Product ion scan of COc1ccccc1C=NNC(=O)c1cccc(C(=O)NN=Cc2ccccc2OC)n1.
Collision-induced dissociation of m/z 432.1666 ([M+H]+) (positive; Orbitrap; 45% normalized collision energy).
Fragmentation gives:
79.0539 40, 96.0441 43, 105.0444 31, 106.0648 20, 107.0488 100, 120.0440 20, 124.0390 34, 134.0597 81, 140.0339 48, 166.0609 26, 167.0449 60, 254.0921 37
